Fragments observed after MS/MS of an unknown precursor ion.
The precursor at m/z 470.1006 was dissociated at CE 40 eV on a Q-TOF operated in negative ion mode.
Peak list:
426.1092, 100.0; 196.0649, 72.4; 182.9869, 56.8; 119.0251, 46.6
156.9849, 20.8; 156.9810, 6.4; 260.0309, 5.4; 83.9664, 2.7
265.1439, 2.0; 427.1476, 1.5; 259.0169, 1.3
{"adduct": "[M+HCOO]-", "formula": "C19H18F3N3O3S", "smiles": "CC1(C)C(C(F)(F)F)CCN1S(=O)(=O)c1cnc2onc(-c3ccccc3)c2c1", "name": "2,2-dimethyl-1-({3-phenyl-[1,2]oxazolo[5,4-b]pyridin-5-yl}sulfonyl)-3-(trifluoromethyl)pyrrolidine"}
